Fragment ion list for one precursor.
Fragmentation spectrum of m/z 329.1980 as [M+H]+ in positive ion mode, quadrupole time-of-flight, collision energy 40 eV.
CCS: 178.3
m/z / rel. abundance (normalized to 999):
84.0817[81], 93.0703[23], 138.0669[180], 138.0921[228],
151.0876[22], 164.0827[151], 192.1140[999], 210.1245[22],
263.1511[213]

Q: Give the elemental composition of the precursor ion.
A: C18H25N4O2+
Q: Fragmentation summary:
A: 263.1511 C13H19N4O2+, 192.1140 C10H14N3O+, 138.0921 C8H12NO+
Q: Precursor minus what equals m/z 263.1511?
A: C5H6
Q: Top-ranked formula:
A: C18H24N4O2
Q: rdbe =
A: 9
Q: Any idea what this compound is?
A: N-[1-(4-methyl-3-oxo-3,4-dihydropyrazin-2-yl)piperidin-3-yl]bicyclo[2.2.1]hept-5-ene-2-carboxamide
Q: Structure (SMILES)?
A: C1C2C=CC(C2)C1C(=O)NC1CCCN(c2nccn(C)c2=O)C1
